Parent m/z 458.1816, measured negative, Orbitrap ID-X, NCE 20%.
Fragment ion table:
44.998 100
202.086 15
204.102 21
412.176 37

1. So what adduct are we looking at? [M+HCOO]-
2. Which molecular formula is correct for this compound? C23H27NO6
3. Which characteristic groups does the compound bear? amide; alcohol; methoxy; benzene ring
4. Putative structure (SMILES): C1COCCC1(C(=O)NCCC(O)c1ccc2c(c1)OCO2)c1ccccc1OC
